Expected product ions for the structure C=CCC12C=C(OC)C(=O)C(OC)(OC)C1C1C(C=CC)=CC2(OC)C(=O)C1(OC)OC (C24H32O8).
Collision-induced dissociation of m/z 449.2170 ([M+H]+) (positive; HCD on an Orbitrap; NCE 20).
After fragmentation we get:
75.044 7 | 148.052 8 | 165.091 14 | 191.070 17 | 193.086 100 | 223.097 50 | 261.091 10 | 289.086 10
293.118 31 | 299.128 9 | 321.112 55 | 325.144 28 | 329.176 8 | 353.138 52 | 357.170 26 | 385.165 21
